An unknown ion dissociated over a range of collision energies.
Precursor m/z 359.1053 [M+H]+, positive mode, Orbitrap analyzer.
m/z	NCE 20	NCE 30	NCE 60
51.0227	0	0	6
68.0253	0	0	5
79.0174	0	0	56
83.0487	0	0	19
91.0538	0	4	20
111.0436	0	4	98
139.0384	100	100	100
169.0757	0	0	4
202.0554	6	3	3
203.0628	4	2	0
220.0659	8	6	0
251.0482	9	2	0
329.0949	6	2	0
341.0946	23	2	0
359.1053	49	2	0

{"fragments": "341.0946 C18H17N2O3S+, 139.0384 C7H7O3+, 111.0436 C6H7O2+, 91.0538 C7H7+, 83.0487 C5H7O+, 79.0174 C5H3O+", "formula": "C18H18N2O4S", "smiles": "COC(=O)c1ccc(CSc2ncc(CO)n2Cc2ccccc2)o1"}
